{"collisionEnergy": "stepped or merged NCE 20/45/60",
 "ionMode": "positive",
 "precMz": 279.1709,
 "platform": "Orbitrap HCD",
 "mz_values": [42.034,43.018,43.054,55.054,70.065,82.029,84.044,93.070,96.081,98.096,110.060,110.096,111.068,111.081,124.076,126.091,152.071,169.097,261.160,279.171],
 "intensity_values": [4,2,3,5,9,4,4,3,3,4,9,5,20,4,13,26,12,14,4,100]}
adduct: [M+H]+
formula: C15H22N2O3
smiles: Cc1nc(C(C)C)oc1C(=O)NC1CCOC1C1CC1
